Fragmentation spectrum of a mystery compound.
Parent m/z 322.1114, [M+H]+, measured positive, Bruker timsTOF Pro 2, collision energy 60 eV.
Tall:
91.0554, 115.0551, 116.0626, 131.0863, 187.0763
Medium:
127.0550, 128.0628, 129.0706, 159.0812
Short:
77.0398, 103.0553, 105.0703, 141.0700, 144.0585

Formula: C16H19NO4S
Name: 3-methanesulfonyl-1-(3,4,7-trimethyl-1-benzofuran-2-carbonyl)azetidine
Smiles: Cc1ccc(C)c2c(C)c(C(=O)N3CC(S(C)(=O)=O)C3)oc12
